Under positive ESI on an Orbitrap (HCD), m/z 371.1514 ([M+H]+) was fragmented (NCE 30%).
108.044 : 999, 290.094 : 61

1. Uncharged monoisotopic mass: 370.1441
2. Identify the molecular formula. C19H19FN4O3
3. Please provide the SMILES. Cn1cccc1C(=O)N1CCC(n2c(=O)[nH]c3ccc(F)cc3c2=O)CC1
